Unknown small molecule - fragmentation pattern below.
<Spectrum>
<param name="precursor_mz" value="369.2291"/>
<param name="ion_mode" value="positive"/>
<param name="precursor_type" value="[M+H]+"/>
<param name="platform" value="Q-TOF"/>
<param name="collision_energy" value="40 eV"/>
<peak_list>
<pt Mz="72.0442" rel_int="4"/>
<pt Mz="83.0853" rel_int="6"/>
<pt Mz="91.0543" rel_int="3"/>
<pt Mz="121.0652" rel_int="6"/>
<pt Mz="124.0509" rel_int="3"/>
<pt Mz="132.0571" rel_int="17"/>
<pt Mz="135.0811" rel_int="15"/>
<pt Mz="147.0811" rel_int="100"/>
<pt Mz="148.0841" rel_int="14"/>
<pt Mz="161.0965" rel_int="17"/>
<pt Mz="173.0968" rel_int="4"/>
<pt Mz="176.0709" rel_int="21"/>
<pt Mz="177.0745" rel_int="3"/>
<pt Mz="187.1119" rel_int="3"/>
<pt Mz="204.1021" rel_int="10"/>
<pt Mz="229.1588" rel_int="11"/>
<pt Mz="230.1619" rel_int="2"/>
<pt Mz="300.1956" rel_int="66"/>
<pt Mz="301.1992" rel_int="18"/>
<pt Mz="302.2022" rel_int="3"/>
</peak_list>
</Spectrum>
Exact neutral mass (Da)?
368.2212
Any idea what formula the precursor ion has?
C21H29N4O2+
Fragment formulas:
300.1956 C19H26NO2+, 176.0709 C10H10NO2+, 147.0811 C10H11O+
Give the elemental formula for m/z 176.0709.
C10H10NO2+
How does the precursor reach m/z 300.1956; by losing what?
C2H3N3
Substructure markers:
121.0652 = methoxybenzyl, 91.0543 = benzyl/tropylium
Formula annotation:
C21H28N4O2
Compute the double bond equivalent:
10
Annotated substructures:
amide, methoxy, benzene ring
Proposed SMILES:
COc1ccc2c(c1)CN(C(=O)CCn1cncn1)C(C1CCCCC1)C2
